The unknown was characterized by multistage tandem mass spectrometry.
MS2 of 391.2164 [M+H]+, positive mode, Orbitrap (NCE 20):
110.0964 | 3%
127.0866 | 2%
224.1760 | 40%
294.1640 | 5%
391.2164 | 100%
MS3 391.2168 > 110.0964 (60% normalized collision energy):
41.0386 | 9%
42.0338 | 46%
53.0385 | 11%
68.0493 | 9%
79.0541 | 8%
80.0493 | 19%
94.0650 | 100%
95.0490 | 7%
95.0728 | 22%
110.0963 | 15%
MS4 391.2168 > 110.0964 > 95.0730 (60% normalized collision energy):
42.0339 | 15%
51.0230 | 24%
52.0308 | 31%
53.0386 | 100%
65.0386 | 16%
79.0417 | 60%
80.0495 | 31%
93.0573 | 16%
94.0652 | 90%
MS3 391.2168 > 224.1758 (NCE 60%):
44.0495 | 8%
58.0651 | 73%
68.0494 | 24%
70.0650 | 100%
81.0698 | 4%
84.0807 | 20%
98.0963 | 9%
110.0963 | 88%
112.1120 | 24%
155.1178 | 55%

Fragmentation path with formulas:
C20H31N4O2S+ -(C13H19N3O2S)-> C7H12N+ -(CH3)-> C6H9N+
C20H31N4O2S+ -(C8H9NOS)-> C12H22N3O+
1. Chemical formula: C20H30N4O2S
2. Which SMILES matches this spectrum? O=C(NCC1CCCN(CC(=O)N2CCc3sccc3C2)C1)C1CCCN1
